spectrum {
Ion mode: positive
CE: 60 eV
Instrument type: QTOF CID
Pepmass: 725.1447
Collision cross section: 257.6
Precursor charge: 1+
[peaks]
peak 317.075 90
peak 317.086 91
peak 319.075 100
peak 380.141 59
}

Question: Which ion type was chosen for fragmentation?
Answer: [2M+H]+
Question: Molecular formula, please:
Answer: C14H19ClN2O5S
